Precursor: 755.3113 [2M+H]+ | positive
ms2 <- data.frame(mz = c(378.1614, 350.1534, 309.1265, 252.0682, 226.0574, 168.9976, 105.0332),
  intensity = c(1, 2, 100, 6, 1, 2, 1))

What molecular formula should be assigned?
C17H23N5O3S
Proposed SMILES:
c1ccc(S(=O)(=O)N2CCCCC2)cc1C(=O)NCCCn1ccnn1
Which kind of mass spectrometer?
Bruker timsTOF Pro 2
Collision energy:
60 eV
Collision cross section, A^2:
255.1
